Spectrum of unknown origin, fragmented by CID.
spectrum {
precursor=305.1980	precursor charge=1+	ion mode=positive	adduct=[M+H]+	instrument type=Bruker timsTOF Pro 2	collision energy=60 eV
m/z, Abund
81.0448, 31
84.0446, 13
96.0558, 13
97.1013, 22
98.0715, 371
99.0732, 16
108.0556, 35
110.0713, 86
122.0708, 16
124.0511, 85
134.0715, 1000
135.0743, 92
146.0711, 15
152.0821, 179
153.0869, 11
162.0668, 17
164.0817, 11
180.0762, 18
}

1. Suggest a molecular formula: C16H24N4O2
2. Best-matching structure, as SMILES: Cc1cc(NC(=O)C2CC(=O)N(C3CCCCCC3)C2)[nH]n1
